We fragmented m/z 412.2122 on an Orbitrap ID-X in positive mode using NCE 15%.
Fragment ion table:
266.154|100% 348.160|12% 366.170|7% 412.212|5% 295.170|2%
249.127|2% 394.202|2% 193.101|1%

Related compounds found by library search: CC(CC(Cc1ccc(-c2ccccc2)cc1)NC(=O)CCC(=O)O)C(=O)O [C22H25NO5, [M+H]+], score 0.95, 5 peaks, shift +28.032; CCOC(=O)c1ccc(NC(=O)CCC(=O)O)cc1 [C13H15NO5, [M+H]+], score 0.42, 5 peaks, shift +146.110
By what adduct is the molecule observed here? [M+H]+
Provide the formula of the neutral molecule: C24H29NO5
Main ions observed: 366.170 C22H24NO4+; 348.160 C22H22NO3+; 266.154 C18H20NO+
Structure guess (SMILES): CCOC(=O)C(C)CC(Cc1ccc(-c2ccccc2)cc1)NC(=O)CCC(=O)O
Name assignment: Sacubitril
